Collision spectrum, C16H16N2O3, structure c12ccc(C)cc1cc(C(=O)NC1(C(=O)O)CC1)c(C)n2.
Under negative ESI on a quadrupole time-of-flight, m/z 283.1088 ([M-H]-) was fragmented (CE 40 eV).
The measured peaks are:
# mass|Relative intensity (%)
156.082|100.0
170.096|7.3
209.072|5.3
210.079|24.2
221.109|2.2
237.105|3.3
